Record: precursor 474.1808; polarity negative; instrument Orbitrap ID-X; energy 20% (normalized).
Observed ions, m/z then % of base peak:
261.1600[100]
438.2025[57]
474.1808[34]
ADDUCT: [M+Cl]-
FORMULA: C24H29N3O5
PRECURSOR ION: C24H29ClN3O5-
NEUTRAL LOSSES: ClH (hydrogen chloride) to 438.2025
GROUPS: amide; methoxy; urea; benzene ring; piperidine
SMILES: COc1cccc(CNC(=O)C2(C)CCCN(C(=O)Nc3ccc4c(c3)OCCO4)C2)c1
NAME: N1-(2,3-DIHYDRO-1,4-BENZODIOXIN-6-YL)-N3-[(3-METHOXYPHENYL)METHYL]-3-METHYLPIPERIDINE-1,3-DICARBOXAMIDE
